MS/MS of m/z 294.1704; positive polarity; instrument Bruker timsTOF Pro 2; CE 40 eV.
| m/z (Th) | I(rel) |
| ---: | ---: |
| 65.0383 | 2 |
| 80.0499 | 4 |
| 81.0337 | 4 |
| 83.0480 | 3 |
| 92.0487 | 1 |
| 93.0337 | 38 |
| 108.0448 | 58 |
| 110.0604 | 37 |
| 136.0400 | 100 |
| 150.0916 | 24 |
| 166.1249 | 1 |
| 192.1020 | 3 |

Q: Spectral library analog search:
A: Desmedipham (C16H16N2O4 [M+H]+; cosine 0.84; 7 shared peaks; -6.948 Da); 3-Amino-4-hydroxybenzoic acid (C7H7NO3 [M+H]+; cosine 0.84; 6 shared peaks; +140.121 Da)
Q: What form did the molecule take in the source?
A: [M+H]+
Q: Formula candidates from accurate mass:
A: C16H23NO4 (+1.4 ppm), C14H25F2NOS (+2.2 ppm), C11H24ClN5O2 (+4.3 ppm), C10H24N5O3P (+4.9 ppm), C16H24ClN3 (-9.4 ppm); 14 CHNOPSFCl formulas within 10 ppm
Q: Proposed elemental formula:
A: C16H23NO4
Q: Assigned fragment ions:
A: 192.1020 C11H14NO2+; 150.0916 C9H12NO+; 136.0400 C7H6NO2+; 110.0604 C6H8NO+; 108.0448 C6H6NO+; 93.0337 C6H5O+; 81.0337 C5H5O+; 80.0499 C5H6N+
Q: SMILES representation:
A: CCC(C)Oc1cccc(NC(=O)CC(C)(C)C(=O)O)c1
